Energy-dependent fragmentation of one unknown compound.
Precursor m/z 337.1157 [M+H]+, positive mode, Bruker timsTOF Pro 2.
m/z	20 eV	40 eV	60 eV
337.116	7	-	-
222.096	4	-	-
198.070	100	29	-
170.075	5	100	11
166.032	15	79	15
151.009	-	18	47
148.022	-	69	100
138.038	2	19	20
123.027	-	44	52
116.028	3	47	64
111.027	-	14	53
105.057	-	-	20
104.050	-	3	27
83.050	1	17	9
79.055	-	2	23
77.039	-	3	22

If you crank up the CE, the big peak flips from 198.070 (C8H12N3OS+) to 148.022 (C8H6NS+).
FRAGMENTS: 198.070 C8H12N3OS+; 170.075 C7H12N3S+; 166.032 C8H8NOS+; 151.009 C5H3N4S+; 148.022 C8H6NS+; 138.038 C7H8NS+; 123.027 C7H7S+; 116.028 C3H6N3S+
FORMULA: C15H20N4OS2
NAME: 3-methyl-2-[(4-methyl-4H-1,2,4-triazol-3-yl)sulfanyl]-1-{4H,5H,6H,7H-thieno[3,2-c]pyridin-5-yl}butan-1-one
SMILES: CC(C)C(Sc1nncn1C)C(=O)N1CCc2sccc2C1
